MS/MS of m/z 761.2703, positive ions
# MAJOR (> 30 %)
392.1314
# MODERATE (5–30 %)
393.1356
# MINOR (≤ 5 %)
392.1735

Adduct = [2M+Na]+
Formula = C16H18F3N5O2
Instrument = Bruker timsTOF Pro 2
Collision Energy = 20 eV
Ccs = 263.4
